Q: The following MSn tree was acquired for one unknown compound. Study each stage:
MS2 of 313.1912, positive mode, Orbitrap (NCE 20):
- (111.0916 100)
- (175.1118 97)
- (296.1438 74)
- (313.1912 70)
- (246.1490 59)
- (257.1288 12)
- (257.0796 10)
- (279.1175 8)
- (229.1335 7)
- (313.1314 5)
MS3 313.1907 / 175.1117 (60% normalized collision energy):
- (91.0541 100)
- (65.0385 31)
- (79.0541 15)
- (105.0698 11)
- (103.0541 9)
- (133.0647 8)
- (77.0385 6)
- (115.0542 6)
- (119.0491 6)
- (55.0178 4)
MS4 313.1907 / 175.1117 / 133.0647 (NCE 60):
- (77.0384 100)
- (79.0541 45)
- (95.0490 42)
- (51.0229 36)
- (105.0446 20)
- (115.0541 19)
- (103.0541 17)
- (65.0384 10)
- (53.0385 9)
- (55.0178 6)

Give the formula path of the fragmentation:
C19H25N2O2+, minus C7H10N2O gives C12H15O+, minus C3H6 gives C9H9O+
ADDUCT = [M+H]+
FORMULA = C19H24N2O2
SMILES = CC1(C)CCc2cc(CC(=O)NCCn3cccc3)ccc2O1
